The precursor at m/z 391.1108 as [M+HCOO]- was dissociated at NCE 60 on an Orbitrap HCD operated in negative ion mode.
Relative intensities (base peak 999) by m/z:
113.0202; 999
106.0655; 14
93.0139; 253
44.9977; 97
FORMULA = C18H16F2N2O3
PRECURSOR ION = C19H17F2N2O5-
FRAGMENTS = 93.0139 C6H2F-, 44.9977 CHO2-
SMILES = Cc1ccc(N2CC(CNC(=O)c3c(F)cccc3F)OC2=O)cc1
